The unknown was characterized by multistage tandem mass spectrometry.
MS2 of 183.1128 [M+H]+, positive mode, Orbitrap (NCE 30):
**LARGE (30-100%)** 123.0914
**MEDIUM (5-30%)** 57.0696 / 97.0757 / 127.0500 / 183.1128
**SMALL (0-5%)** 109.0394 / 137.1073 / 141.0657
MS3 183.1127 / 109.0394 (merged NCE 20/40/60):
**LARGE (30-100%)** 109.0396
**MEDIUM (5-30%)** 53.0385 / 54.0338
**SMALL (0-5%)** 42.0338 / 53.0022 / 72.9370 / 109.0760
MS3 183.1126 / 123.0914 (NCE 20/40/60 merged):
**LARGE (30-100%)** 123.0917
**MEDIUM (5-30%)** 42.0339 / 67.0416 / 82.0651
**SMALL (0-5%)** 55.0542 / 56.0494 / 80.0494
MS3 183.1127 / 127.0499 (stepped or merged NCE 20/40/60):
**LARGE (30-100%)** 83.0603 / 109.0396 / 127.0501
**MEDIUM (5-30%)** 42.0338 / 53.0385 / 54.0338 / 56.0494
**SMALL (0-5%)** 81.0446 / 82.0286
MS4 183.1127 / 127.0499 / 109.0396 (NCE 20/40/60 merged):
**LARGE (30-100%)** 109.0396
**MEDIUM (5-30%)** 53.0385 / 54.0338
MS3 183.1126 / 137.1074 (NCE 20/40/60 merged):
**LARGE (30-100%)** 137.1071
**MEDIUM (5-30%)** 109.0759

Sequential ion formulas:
C9H15N2O2+, minus C2H4O2 gives C7H11N2+
C9H15N2O2+, minus C4H8 gives C5H7N2O2+, minus H2O gives C5H5N2O+
C9H15N2O2+, minus CH2O2 gives C8H13N2+
Best-fit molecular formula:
C9H14N2O2
Structure, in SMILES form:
Cc1n[nH]c(C)c1C(C)CC(=O)O
